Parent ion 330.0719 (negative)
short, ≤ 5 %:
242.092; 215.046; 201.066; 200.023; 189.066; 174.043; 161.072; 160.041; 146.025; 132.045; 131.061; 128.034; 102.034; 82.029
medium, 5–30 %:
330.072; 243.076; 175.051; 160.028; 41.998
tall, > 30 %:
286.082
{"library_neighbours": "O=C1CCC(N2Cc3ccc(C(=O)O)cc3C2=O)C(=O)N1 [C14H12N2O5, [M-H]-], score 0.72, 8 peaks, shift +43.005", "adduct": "[M-H]-", "candidate_formulas": "C10H14ClN7O4 (-1.2 ppm), C15H13N3O6 (-3.8 ppm), C18H15ClFNO2 (+5.0 ppm); 36 CHNOPSFCl formulas within 5 ppm", "formula": "C15H13N3O6", "neutral_losses": "CO2 (carbon dioxide) to 286.082", "diagnostic_ions": "41.998 = cyanate", "smiles": "O=C(O)CNc1cccc2c1C(=O)N(C1CCC(=O)NC1=O)C2=O", "name": "Thalidomide-NH-CH2-COOH", "instrument": "Orbitrap ID-X", "collision_energy": "stepped or merged NCE 15/20/60"}
